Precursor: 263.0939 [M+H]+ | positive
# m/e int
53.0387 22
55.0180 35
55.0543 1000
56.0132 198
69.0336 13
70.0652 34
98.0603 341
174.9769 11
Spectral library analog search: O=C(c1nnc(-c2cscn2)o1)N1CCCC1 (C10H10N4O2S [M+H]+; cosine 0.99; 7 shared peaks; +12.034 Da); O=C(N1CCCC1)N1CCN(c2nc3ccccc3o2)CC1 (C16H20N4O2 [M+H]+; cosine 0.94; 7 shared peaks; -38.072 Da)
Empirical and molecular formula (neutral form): C12H11FN4O2
Which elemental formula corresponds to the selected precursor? C12H12FN4O2+
Groups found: amide; pyridine; pyrrolidine; aryl fluoride
Predicted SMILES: Fc1ccc(-c2nnc(C(=O)N3CCCC3)o2)nc1
Which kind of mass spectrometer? Orbitrap ID-X
Collision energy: 60% (normalized)
